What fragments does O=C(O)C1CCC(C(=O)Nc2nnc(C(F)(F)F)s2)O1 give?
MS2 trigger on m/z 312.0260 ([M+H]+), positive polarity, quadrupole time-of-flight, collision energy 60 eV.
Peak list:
68.996:14[C3HO2+] 69.035:61[C4H5O+] 87.045:28[C4H7O2+] 91.011:31 92.037:6 93.045:11 98.006:30 110.006:39 111.017:43 149.996:7 152.972:8[C3F3N2S+] 170.001:100 181.999:13[C4H3F3N3S+] 194.000:11 195.981:13[C6H2N3O3S+] 220.017:12
CCS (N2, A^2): 157.1
